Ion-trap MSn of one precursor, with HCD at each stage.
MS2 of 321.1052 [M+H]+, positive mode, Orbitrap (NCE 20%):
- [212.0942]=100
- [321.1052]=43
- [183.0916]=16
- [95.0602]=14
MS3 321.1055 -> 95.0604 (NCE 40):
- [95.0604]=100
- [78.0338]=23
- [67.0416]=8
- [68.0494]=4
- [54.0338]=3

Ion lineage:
C19H17N2OS+ -(C14H10OS)-> C5H7N2+
Q: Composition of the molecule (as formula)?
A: C19H16N2OS
Q: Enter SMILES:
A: c1(SC(C(=O)Nc2ccncc2)c2ccccc2)ccccc1
